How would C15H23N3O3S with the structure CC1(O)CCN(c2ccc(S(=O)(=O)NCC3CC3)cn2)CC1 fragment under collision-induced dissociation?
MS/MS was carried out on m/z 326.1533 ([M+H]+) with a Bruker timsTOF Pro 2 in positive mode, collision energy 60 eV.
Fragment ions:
High [30-100%]: 106.0533 186.0343. Mid [5-30%]: 78.0345 93.0451 105.0454 123.0562 157.0077 198.0341.
